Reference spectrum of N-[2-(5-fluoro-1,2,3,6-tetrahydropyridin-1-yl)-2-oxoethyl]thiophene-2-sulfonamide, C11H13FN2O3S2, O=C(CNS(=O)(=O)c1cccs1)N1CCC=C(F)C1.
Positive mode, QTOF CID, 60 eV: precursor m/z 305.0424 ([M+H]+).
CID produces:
tall [above 30% of base peak]: 80.050 [C5H6N+]; 82.996 [C4H3S+]; 98.990; 146.957
medium [5-30%]: 70.996; 85.045 [C5H6F+]; 93.996 [CH4NO2S+]; 100.056 [C5H7FN+]
Ion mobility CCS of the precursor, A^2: 163.9
